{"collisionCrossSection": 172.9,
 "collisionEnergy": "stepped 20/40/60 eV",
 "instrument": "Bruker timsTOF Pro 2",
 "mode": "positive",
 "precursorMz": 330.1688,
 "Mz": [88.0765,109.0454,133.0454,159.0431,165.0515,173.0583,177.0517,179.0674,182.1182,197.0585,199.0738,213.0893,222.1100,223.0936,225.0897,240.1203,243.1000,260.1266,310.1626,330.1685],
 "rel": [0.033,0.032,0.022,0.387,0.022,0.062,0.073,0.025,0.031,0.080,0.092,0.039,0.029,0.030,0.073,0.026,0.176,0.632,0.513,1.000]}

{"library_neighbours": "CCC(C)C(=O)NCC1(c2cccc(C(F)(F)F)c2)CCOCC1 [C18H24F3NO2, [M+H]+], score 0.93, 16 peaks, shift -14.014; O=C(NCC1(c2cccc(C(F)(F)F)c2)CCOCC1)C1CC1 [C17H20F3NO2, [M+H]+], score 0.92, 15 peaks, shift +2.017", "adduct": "[M+H]+", "candidate_formulas": "C14H23F4NO3 (+0.4 ppm), C13H28ClNO6 (+3.1 ppm), C17H22F3NO2 (+3.8 ppm), C11H24FN3O7 (+5.2 ppm), C15H27N3OS2 (+6.0 ppm); 36 CHNOPSFCl formulas within 10 ppm", "formula": "C17H22F3NO2", "precursor_ion": "C17H23F3NO2+", "fragments": "310.1626 C17H22F2NO2+; 260.1266 C13H17F3NO+; 243.1000 C13H14F3O+; 199.0738 C11H10F3+; 197.0585 C11H8F3+", "smiles": "CC(C)C(=O)NCC1(c2cccc(C(F)(F)F)c2)CCOCC1"}
